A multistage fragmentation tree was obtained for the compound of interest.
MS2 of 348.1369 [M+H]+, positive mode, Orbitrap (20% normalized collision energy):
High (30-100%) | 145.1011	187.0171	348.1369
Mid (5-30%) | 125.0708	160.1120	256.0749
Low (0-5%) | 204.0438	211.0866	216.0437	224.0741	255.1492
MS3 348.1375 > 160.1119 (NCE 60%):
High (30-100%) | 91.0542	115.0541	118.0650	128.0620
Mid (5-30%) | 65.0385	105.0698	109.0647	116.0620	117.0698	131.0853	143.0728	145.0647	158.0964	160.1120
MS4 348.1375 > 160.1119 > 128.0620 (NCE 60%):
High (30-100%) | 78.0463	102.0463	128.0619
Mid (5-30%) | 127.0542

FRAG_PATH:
C17H22N3O3S+ -(C6H8N2O3S)-> C11H14N+ -(CH6N)-> C10H8+
formula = C17H21N3O3S
smiles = Cc1cccc(C2CCCN2S(=O)(=O)c2cnn3c2OCCC3)c1
